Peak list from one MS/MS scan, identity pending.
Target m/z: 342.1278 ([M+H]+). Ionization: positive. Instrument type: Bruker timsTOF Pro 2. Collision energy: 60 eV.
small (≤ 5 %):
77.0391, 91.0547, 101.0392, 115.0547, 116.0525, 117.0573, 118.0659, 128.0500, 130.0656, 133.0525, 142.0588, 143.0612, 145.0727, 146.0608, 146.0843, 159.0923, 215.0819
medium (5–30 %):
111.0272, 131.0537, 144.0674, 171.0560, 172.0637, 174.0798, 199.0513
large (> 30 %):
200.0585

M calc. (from [M+H]+): 342.1278 - 1.0073 = 341.1205 Da
65 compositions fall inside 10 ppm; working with C18H19N3O2S (+2.1 ppm; RDBE 11).
Working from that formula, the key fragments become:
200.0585 C11H8N2O2+, loss of C7H12NS
199.0513 C11H7N2O2+, loss of C7H13NS
174.0798 C10H10N2O+, loss of C8H10NOS
172.0637 C10H8N2O+, loss of C8H12NOS
171.0560 C10H7N2O+, loss of C8H13NOS
144.0674 C9H8N2+, loss of C9H12NO2S
111.0272 C6H7S+, loss of C12H13N3O2
Annotated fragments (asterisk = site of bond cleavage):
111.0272 *CCc1cccs1
The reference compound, COc1ccccc1-c1nn(C)cc1C(=O)NCCc1cccs1, has the formula C18H19N3O2S.
